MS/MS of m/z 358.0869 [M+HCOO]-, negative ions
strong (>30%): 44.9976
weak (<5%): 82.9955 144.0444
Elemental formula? C16H15N3O2S. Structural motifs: urea, pyridine, furan, thiophene. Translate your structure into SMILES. O=C(NCc1ccnc(-c2ccco2)c1)NCc1cccs1. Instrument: Orbitrap ID-X. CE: NCE 60%.
